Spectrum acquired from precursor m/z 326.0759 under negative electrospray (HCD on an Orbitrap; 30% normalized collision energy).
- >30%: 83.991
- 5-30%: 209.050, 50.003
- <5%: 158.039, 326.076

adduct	[M-H]-
formula	C12H17N5O2S2
smiles	COCCc1nsc(NC(C)CNC(=O)c2ccsn2)n1
